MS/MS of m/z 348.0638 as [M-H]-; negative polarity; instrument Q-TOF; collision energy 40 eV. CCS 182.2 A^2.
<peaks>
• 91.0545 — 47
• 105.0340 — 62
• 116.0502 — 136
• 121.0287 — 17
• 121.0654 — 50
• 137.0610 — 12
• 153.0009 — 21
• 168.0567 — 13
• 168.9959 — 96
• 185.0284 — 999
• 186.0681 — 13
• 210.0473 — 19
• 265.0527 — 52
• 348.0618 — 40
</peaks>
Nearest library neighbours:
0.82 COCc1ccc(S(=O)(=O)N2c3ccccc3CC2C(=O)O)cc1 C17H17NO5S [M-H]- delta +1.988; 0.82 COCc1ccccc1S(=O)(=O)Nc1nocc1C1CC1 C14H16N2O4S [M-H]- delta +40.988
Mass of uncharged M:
349.0708
Candidate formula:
C13H14F3N3O3S
Exercise: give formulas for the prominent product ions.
185.0284 C8H9O3S-, 168.9959 C7H5O3S-, 105.0340 C7H5O-
Propose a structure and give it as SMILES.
COCc1ccccc1S(=O)(=O)Nc1cnn(CC(F)(F)F)c1
